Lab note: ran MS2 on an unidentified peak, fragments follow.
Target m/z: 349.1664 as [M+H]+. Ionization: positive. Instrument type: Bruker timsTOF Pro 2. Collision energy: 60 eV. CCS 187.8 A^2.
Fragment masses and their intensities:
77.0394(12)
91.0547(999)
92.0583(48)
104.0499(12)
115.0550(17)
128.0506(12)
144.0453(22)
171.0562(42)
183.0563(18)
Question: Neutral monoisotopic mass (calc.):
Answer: 348.1586
Question: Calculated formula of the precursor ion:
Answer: C20H21N4O2+
Question: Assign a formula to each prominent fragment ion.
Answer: 171.0562 C10H7N2O+; 91.0547 C7H7+
Question: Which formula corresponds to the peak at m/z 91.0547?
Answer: C7H7+
Question: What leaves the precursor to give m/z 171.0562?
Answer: C10H14N2O
Question: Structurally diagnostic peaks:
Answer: 91.0547 = benzyl/tropylium
Question: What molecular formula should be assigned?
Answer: C20H20N4O2
Question: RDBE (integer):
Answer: 13
Question: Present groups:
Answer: amide; benzene ring; pyrazole
Question: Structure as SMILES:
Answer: CN(Cc1ccccc1)C(=O)Cn1cc(C(N)=O)c(-c2ccccc2)n1
